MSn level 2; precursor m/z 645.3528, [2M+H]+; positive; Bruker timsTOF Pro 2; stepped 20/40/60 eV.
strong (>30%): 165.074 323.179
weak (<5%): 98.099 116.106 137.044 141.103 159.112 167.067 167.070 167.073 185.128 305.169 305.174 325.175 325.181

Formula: C17H26N2O2S
Fragments: 323.179 C17H27N2O2S+; 165.074 C10H13S+; 141.103 C7H13N2O+
Rdbe: 6
Name: 1-{1-[4-(ethylsulfanyl)phenyl]ethyl}-3-[(3-hydroxycyclopentyl)methyl]urea
Smiles: C(=O)(NCC1CCC(O)C1)NC(C)c1ccc(SCC)cc1
